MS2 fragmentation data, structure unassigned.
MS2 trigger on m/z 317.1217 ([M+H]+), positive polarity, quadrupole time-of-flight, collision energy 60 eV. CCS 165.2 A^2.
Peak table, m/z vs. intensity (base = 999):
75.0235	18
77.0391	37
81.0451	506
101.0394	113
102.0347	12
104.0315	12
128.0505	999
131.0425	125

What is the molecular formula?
C16H14F2N4O
Annotated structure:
CN(Cc1nccn1C(F)F)C(=O)c1ccc2ccccc2n1
